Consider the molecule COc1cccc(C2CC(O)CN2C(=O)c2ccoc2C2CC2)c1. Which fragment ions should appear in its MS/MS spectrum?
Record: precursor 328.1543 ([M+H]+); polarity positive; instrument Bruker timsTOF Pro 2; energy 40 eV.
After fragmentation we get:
low, up to 5% at m/z 135.0807 [C9H11O+] / 105.0702 [C8H9+] / 91.0545 [C7H7+].
mid, 5 to 30% at m/z 159.0813 [C11H11O+] / 144.0579 [C10H8O+] / 137.0603 [C8H9O2+] / 109.0288 [C6H5O2+] / 77.0387 [C6H5+].
high, over 30% at m/z 135.0446 [C8H7O2+] / 107.0494 [C7H7O+] / 79.0543 [C6H7+].
CCS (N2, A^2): 177.6
